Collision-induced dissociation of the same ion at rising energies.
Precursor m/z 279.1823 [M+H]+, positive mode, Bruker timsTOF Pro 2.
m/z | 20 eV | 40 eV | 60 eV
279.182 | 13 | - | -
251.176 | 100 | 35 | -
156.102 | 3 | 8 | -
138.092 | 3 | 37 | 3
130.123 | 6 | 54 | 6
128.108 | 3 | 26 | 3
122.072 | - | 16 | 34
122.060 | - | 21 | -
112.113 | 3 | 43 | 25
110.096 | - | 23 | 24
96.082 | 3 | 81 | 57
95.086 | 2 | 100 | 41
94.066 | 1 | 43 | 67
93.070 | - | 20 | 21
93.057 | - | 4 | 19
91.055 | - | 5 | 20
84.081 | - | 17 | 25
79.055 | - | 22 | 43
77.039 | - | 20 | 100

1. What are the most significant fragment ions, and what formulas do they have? 138.092 C8H12NO+; 130.123 C7H16NO+; 128.108 C7H14NO+; 122.072 C6H8N3+; 122.060 C7H8NO+; 112.113 C7H14N+; 110.096 C7H12N+; 96.082 C6H10N+
2. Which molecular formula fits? C14H22N4O2
3. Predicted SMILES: CC1CCCN(C(=O)C2CCc3[nH]nnc3C2)C1CO
